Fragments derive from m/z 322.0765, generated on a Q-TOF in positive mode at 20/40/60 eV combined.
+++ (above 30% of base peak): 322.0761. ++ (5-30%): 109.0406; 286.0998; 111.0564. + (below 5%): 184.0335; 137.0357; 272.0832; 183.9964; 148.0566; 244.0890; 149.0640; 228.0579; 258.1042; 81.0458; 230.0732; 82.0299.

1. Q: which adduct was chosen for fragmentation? [M+H]+
2. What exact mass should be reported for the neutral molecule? 321.0680
3. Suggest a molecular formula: C15H13ClFN3O2
4. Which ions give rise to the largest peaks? 286.0998 C15H13FN3O2+; 272.0832 C14H11FN3O2+; 184.0335 C9H8ClFN+; 183.9964 C8H4ClFNO+; 148.0566 C9H7FN+
5. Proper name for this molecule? 8-chloro-7-fluoro-1-(6-methoxypyrazine-2-carbonyl)-1,2,3,4-tetrahydroquinoline
6. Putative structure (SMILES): COc1cncc(C(=O)N2CCCc3ccc(F)c(Cl)c32)n1
